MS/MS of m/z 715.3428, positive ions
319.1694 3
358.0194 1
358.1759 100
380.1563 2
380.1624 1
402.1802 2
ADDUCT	[2M+H]+
NEUTRAL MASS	357.1689
FORMULA	C19H23N3O4
FRAGMENTS	358.1759 C19H24N3O4+
INSTRUMENT	Bruker timsTOF Pro 2
COLLISION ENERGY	20 eV
CCS	272.5
